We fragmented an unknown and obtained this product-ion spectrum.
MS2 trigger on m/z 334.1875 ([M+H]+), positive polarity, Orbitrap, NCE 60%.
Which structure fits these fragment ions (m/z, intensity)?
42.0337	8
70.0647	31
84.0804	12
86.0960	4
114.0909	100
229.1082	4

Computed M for [M+H]+: 334.1875 - 1.0073 = 333.1802
Taking C16H23N5O3 from the 13 candidates at 5 ppm (+0.4 ppm error, RDBE 8).
Can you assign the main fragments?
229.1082 C12H13N4O+, loss of C4H11NO2
114.0909 C6H12NO+, loss of C10H12N4O2
86.0960 C5H12N+, loss of C11H12N4O3
84.0804 C5H10N+, loss of C11H14N4O3
70.0647 C4H8N+, loss of C12H16N4O3
42.0337 C2H4N+, loss of C14H20N4O3
Substructure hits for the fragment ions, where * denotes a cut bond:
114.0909 *CCN1CCOCC1
Structure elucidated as Cc1cnc2c(c1NCCN1CCOCC1)c(=O)n(C)c(=O)n2C; its formula is C16H23N5O3.
